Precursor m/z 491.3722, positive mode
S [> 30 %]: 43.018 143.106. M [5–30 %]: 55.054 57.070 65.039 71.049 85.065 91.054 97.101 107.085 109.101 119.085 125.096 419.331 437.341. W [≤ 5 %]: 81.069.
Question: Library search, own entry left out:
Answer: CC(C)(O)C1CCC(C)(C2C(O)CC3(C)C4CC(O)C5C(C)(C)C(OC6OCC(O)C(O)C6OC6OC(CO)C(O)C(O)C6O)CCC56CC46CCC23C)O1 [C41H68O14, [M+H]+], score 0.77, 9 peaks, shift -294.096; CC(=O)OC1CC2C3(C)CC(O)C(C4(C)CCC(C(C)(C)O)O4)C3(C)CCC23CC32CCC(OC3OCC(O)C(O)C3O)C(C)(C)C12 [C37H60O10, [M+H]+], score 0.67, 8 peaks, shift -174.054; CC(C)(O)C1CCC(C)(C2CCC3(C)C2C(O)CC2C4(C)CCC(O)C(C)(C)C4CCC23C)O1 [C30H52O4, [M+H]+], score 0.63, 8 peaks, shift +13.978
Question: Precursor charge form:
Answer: [M+H]+
Question: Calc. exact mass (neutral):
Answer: 490.3658
Question: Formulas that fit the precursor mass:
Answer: C25H51ClN4O3 (-0.1 ppm), C30H50O5 (-1.8 ppm), C26H46F4N4 (-1.9 ppm), C34H50S (+3.3 ppm), C24H48F2N6S (+4.1 ppm); 19 CHNOPSFCl formulas within 5 ppm
Question: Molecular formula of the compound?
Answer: C30H50O5
Question: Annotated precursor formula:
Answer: C30H51O5+
Question: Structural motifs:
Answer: alcohol; steroid-type tetracycle
Question: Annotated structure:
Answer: CC(C)(O)C1CCC(C)(C2C(O)CC3(C)C4CC(O)C5C(C)(C)C(O)CCC56CC46CCC23C)O1
Question: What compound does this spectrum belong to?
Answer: Cycloastragenol
Question: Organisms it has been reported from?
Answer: Astragalus dissectus, Astragalus mongholicus, among others
Question: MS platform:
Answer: Orbitrap ID-X, MSn scans merged into one pseudo-MS2
Question: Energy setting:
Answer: merged NCE 20/30/40/60
